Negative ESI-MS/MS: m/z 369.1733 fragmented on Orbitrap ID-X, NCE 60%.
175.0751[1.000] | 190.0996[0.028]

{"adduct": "[M-H]-", "neutral_mass": "370.1805", "formula": "C20H23FN4O2", "precursor_ion": "C20H22FN4O2-", "fragments": "175.0751 C9H9N3O-", "rdbe": "11", "smiles": "c1(CC(=O)NC(C)(C)c2ccc(F)cc2)c(C)nc2c(c1C)c(=O)[nH]n2C"}
